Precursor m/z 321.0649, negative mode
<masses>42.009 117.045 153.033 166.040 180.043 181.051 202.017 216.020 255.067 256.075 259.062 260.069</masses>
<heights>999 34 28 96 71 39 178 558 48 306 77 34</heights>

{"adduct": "[M-H]-", "formula": "C16H11ClN6", "precursor_ion": "C16H10ClN6-", "smiles": "Clc1ccccc1-c1[nH]ncc1-c1nnnn1-c1ccccc1", "instrument": "Orbitrap ID-X", "collision_energy": "60% (normalized)"}
